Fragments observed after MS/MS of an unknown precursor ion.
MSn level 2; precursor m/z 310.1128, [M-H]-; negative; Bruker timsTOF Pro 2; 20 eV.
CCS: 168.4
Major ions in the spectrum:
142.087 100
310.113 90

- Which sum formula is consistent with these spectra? C15H21NO4S
- Please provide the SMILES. Cc1cccc(CS(=O)(=O)NC2CCC(C(=O)O)CC2)c1
